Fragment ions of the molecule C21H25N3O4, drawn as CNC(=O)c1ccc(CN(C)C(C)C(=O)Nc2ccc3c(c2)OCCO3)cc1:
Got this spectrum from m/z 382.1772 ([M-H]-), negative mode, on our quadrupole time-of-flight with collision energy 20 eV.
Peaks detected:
Peak m/z  rel_int  assignment
122.024  5  C6H4NO2-
150.056  52  C8H8NO2-
175.089  23  C10H11N2O-
206.082  49  C11H12NO3-
382.178  100  C21H24N3O4-
